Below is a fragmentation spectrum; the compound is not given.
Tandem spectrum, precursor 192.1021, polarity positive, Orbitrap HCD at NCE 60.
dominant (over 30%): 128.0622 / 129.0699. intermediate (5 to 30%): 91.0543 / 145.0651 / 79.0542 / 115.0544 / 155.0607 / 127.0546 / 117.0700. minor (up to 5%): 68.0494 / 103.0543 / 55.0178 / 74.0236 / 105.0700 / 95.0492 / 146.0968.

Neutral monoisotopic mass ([M+H]+): 192.1021 - 1.0073 = 191.0948 Da
Formula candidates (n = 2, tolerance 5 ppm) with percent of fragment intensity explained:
C11H13NO2 +1.0 ppm, 95%
C8H14FNO3 -5.0 ppm, 3%
For C11H13NO2, m/z 128.0622 corresponds to C10H8+; C8H14FNO3 offers no such fragment.
Fragment-based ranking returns C11H13NO2; error = +1.0 ppm, RDBE = 6.
Fragment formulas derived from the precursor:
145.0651 C10H9O+, loss of CH5NO
129.0699 C10H9+, loss of CH5NO2
128.0622 C10H8+, loss of CH6NO2
127.0546 C10H7+, loss of CH7NO2
117.0700 C9H9+, loss of glycine (C2H5NO2)
115.0544 C9H7+, loss of C2H7NO2
91.0543 C7H7+, loss of C4H7NO2; benzyl/tropylium
79.0542 C6H7+, loss of C5H7NO2
68.0494 C4H6N+, loss of C7H8O2
All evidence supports C11H13NO2 with the connectivity O=C(O)C1CCC(c2ccccc2)N1.
